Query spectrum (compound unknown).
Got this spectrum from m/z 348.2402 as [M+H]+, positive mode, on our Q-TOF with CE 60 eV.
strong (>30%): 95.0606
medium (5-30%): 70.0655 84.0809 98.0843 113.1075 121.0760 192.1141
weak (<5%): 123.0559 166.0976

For [M+H]+ the neutral molecule weighs 348.2402 - 1.0073 = 347.2329.
Of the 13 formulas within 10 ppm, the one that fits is C18H29N5O2 (+2.3 ppm, RDBE 7).
Here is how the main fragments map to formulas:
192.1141 C10H14N3O+, loss of C8H16N2O
121.0760 C7H9N2+, loss of C11H21N3O2
113.1075 C6H13N2+, loss of C12H17N3O2
98.0843 C5H10N2+, loss of C13H20N3O2
95.0606 C5H7N2+, loss of C13H23N3O2
84.0809 C5H10N+, loss of C13H20N4O2; tetrahydropyridinium (piperidine type)
70.0655 C4H8N+, loss of C14H22N4O2
Bond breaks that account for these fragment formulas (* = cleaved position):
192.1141 *CCN(CC*)C(=O)Cc1cnn(C)c1
113.1075 *C(C)N1CCN(*)CC1
95.0606 *Cc1cnn(C)c1
84.0809 *N1CCCCC1
What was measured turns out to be CC(C(=O)N1CCCCC1)N1CCN(C(=O)Cc2cnn(C)c2)CC1, i.e. C18H29N5O2.
Be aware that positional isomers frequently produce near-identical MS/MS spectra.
